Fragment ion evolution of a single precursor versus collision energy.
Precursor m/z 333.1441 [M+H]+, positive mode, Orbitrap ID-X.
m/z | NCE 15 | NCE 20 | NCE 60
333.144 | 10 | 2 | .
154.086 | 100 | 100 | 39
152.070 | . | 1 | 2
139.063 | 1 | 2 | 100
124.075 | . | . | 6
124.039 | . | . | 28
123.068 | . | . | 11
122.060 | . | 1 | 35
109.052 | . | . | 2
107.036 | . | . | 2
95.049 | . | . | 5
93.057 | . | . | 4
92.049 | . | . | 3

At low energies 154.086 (C8H12NO2+) dominates the spectrum; 139.063 (C7H9NO2+) does so at high energies.
{"fragments": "154.086 C8H12NO2+, 139.063 C7H9NO2+, 123.068 C7H9NO+, 122.060 C7H8NO+", "formula": "C17H20N2O5", "class": "Benzenoids > Benzene and substituted derivatives", "name": "1,3-bis(2,4-dimethoxyphenyl)urea", "smiles": "COc1ccc(NC(=O)Nc2ccc(OC)cc2OC)c(OC)c1"}
